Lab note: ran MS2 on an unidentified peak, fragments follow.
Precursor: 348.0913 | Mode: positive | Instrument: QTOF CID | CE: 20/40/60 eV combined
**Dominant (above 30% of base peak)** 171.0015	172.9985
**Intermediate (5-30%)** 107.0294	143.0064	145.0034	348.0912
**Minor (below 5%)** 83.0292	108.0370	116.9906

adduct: [M+H]+
formula: C17H15ClFN3O2
smiles: Cc1ccc(-c2n[nH]c(NC(=O)c3ccc(C)c(Cl)c3F)c2C)o1
